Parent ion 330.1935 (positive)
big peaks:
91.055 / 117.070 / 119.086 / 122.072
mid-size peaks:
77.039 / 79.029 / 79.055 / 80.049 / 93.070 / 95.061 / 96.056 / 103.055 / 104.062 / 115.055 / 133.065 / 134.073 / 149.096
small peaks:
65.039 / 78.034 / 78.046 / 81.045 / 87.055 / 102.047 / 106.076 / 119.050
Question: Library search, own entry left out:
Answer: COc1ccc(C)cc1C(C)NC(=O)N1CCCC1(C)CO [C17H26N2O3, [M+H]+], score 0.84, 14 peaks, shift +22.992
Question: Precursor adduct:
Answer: [M+H]+
Question: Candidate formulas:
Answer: C14H24FN5O3 (-0.3 ppm), C12H26F3N5S (+0.4 ppm), C17H23N5O2 (+3.2 ppm), C14H27ClF3N3 (+5.1 ppm); 25 CHNOPSFCl formulas within 10 ppm
Question: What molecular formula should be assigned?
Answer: C17H23N5O2
Question: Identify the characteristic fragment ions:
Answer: 91.055 = benzyl/tropylium; 77.039 = phenyl
Question: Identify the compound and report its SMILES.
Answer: COc1ccc(C)cc1C(C)NC(=O)NCCNc1ncccn1
Question: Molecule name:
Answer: 3-[1-(2-methoxy-5-methylphenyl)ethyl]-1-{2-[(pyrimidin-2-yl)amino]ethyl}urea
Question: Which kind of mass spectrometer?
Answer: Bruker timsTOF Pro 2
Question: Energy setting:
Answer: 60 eV
Question: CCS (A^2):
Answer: 182.3
